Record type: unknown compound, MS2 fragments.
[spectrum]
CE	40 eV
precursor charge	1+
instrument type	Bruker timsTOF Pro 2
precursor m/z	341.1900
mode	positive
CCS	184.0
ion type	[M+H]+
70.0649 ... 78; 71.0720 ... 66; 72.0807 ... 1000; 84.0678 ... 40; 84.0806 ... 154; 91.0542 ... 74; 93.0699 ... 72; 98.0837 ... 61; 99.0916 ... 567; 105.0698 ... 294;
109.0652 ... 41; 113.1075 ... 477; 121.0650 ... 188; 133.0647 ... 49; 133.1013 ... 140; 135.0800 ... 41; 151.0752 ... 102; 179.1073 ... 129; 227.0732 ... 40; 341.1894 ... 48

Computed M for [M+H]+: 341.1900 - 1.0073 = 340.1827
Of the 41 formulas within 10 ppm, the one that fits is C17H28N2O3S (+1.9 ppm, RDBE 5).
My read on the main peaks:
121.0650 C8H9O+, loss of C9H20N2O2S
113.1075 C6H13N2+, loss of C11H16O3S
105.0698 C8H9+, loss of C9H20N2O3S
99.0916 C5H11N2+, loss of C12H18O3S
72.0807 C4H10N+, loss of C13H19NO3S
Explained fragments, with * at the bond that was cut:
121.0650 *c1cc(*)c(OC)cc1C
113.1075 *N1CCN(CC)CC1
99.0916 *CN1CCN(*)CC1
Solution: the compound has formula C17H28N2O3S and SMILES CCN1CCN(S(=O)(=O)c2cc(C(C)C)c(C)cc2OC)CC1.
